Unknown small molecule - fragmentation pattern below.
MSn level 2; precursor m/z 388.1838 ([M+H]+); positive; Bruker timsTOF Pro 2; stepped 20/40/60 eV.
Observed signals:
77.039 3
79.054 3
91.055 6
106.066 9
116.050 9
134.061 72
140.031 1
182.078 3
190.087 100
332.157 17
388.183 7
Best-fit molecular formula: C21H23F2N3O2. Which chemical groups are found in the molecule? amide; aniline nitrogen; benzene ring; pyrrolidine; aryl fluoride. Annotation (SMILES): CCC(=O)N(C)c1ccccc1C(=O)NC1CCN(c2c(F)cccc2F)C1.
